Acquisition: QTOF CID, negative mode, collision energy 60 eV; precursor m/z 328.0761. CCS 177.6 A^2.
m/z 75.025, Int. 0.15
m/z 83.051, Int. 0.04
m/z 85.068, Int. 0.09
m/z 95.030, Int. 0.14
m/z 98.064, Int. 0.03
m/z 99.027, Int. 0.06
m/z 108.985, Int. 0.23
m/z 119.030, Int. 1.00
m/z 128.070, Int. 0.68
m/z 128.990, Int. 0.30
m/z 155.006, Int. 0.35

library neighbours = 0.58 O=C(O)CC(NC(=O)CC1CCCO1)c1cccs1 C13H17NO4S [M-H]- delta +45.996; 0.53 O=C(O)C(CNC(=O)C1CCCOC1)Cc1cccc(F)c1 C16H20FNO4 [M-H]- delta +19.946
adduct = [M-H]-
formula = C15H17ClFNO4
rdbe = 7
smiles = O=C(O)CC(NC(=O)CC1CCCO1)c1ccc(Cl)c(F)c1
